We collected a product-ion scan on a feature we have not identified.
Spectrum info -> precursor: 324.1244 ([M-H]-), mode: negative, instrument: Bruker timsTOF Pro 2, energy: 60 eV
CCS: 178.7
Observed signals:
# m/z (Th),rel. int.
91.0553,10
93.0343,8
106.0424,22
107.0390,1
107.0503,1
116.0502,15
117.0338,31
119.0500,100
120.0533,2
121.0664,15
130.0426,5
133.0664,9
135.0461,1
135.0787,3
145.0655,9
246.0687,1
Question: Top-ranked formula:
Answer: C19H19NO4
Question: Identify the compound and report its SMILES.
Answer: CC(NC(=O)Cc1cccc(C(=O)O)c1)C1COc2ccccc21
Question: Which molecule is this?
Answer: 3-({[1-(2,3-dihydro-1-benzofuran-3-yl)ethyl]carbamoyl}methyl)benzoic acid
